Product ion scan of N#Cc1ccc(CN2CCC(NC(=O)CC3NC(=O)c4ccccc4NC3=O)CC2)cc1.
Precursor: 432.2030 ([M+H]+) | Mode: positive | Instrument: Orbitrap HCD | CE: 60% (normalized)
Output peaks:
55.0540 (Intensität 5) C4H7+
82.0648 (Intensität 4) C5H8N+
92.0495 (Intensität 4) C6H6N+
116.0492 (Intensität 100) C8H6N+
120.0443 (Intensität 35) C7H6NO+
145.0760 (Intensität 4) C9H9N2+
147.0551 (Intensität 12) C8H7N2O+
148.0391 (Intensität 73) C8H6NO2+
175.0503 (Intensität 97) C9H7N2O2+
199.1230 (Intensität 41) C13H15N2+
200.0342 (Intensität 10) C11H6NO3+
